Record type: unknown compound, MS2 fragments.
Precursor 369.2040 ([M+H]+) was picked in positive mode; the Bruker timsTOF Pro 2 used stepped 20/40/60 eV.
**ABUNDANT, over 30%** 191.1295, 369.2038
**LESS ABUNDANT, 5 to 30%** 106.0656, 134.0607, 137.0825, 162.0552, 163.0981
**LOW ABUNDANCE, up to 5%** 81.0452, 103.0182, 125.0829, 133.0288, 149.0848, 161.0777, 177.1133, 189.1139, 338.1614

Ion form [M+H]+; neutral M computed as 369.2040 - 1.0073 = 368.1967.
Considering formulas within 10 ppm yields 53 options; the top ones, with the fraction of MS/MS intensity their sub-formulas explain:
C16H25FN6O3 -1.3 ppm, 100%
C19H24N6O2 +1.8 ppm, 100%
C17H29N4O3P -2.7 ppm, 100%
Coverage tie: C19H24N6O2 and C16H25FN6O3. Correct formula C19H24N6O2, mass error +1.8 ppm, RDBE 11.
Interpretation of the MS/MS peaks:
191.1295 C10H15N4+, loss of C9H10N2O2
163.0981 C8H11N4+, loss of C11H14N2O2
162.0552 C9H8NO2+, loss of C10H17N5
137.0825 C6H9N4+, loss of C13H16N2O2
106.0656 C7H8N+, loss of C12H17N5O2
Output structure C1CCN(c2cc(NC)ncn2)C1CNC(=O)c1cccc(C(=O)NC)c1, formula C19H24N6O2.
